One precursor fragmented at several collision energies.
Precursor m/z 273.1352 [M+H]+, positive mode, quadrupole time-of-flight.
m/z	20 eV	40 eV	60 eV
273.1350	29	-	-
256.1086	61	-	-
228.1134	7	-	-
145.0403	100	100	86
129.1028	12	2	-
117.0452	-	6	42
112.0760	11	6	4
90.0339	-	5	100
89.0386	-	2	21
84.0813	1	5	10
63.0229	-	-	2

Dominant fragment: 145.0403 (C8H5N2O+) at low energy, 90.0339 (C6H4N+) at high energy.
FRAGMENTS: 256.1086 C14H14N3O2+; 145.0403 C8H5N2O+; 129.1028 C6H13N2O+; 117.0452 C7H5N2+; 112.0760 C6H10NO+; 90.0339 C6H4N+
FORMULA: C14H16N4O2
SMILES: N1(C(=O)c2n[nH]c3ccccc23)CCCC(C(N)=O)C1
NAME: 1-(1H-indazole-3-carbonyl)piperidine-3-carboxamide
